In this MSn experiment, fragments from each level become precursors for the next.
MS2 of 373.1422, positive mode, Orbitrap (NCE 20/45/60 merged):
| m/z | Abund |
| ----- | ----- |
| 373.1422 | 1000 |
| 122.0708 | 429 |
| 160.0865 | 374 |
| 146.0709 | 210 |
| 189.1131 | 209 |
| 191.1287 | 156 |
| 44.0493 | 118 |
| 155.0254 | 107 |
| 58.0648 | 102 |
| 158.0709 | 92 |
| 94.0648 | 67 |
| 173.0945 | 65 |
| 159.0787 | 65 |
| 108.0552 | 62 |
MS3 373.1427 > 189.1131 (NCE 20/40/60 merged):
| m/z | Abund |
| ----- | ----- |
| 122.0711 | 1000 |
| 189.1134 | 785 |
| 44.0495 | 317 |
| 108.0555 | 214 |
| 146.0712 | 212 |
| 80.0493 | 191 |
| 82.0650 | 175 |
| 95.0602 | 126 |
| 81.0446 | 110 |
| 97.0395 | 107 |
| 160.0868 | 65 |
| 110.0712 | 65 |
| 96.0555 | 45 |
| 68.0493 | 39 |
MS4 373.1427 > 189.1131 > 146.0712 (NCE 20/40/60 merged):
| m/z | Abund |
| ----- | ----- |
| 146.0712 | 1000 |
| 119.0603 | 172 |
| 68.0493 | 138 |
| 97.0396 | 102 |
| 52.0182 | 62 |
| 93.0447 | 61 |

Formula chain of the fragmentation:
C19H22ClN4O2+ -(C9H9ClO2)-> C10H13N4+ -(C2H5N)-> C8H8N3+
State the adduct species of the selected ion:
[M+H]+
Composition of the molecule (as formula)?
C19H21ClN4O2
2D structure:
c1ccnc(N2CC3CN(C(=O)COc4ccc(Cl)c(C)c4)CC3C2)n1
